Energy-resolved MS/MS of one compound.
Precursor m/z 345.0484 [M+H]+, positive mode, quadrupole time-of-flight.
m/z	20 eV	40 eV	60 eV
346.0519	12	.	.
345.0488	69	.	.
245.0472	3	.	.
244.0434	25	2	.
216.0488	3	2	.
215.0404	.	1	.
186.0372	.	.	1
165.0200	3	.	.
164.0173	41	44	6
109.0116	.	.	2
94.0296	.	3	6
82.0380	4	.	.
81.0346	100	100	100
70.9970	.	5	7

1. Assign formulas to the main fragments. 164.0173 C8H6NOS+, 81.0346 C5H5O+
2. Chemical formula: C15H12N4O2S2
3. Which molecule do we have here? 4-[(furan-2-yl)methyl]-3-({[2-(furan-3-yl)-1,3-thiazol-4-yl]methyl}sulfanyl)-4H-1,2,4-triazole
4. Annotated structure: o1cccc1Cn1cnnc1SCc1csc(-c2ccoc2)n1
